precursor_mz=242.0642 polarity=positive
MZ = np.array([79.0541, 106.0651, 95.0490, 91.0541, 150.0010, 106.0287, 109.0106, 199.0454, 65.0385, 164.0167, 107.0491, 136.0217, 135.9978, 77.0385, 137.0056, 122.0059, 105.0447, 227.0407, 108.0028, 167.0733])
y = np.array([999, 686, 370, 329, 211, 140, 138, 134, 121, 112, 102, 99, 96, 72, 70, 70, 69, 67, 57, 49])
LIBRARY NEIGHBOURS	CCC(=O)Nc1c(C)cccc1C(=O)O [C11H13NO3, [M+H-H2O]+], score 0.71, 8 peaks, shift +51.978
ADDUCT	[M+H]+
NEUTRAL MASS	241.0561
FORMULA	C14H11NOS
DIAGNOSTIC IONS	77.0385 = phenyl
SMILES	Cc1ccc(-n2sc3ccccc3c2=O)cc1
NAME	PBIT
INSTRUMENT	Orbitrap ID-X
COLLISION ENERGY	60% (normalized)
